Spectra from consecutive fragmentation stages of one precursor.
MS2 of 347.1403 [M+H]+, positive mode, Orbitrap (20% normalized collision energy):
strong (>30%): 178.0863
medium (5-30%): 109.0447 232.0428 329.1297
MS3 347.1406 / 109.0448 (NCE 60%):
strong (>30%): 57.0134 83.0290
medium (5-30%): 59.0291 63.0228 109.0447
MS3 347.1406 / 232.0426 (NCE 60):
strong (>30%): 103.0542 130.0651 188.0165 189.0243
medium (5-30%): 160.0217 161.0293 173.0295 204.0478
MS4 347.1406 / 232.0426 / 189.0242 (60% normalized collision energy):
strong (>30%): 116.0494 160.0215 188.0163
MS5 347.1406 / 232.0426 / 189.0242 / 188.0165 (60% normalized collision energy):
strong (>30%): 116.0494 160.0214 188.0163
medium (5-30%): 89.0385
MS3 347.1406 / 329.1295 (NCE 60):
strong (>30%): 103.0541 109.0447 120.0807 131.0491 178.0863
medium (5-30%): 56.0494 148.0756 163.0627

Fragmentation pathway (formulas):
C18H20FN2O4+, minus C11H14N2O4 gives C7H6F+
C18H20FN2O4+, minus H2O gives C18H18FN2O3+
1. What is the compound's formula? C18H19FN2O4
2. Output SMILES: CC(O)(CNC(=O)NCc1ccc(F)cc1)c1ccc2c(c1)OCO2
